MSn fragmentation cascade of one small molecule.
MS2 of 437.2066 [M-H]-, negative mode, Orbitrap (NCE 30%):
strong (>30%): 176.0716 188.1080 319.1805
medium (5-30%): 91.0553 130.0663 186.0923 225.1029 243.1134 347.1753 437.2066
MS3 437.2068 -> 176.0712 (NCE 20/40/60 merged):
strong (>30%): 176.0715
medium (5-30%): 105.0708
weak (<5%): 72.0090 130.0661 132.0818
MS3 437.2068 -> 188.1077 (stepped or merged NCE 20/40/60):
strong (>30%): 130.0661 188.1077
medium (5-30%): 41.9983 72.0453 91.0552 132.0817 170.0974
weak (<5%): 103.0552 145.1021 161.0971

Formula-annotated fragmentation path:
C25H29N2O5- -(C15H19NO3)-> C10H10NO2-
C25H29N2O5- -(C13H15NO4)-> C12H14NO-
Question: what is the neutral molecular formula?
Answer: C25H30N2O5
Question: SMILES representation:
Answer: CCOC(=O)C(CCc1ccccc1)NC(C)C(=O)N1Cc2ccccc2CC1C(=O)O
Question: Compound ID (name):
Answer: quinapril
